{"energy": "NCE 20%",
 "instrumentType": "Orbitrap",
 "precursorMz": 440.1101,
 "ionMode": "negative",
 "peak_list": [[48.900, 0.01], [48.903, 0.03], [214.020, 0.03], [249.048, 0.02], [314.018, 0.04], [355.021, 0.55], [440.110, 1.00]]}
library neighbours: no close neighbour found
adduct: [M-H]-
neutral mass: 441.1181
candidate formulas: C23H16FN7S (+0.4 ppm), C22H23N3O3S2 (-1.6 ppm), C20H24ClNO8 (-3.8 ppm), C19H24ClF4NO2S (+4.8 ppm); 128 CHNOPSFCl formulas within 5 ppm
formula: C22H23N3O3S2
rdbe: 13
smiles: O=C(CSc1nc(-c2ccccc2)[nH]c1S(=O)(=O)c1ccccc1)N1CCCCC1
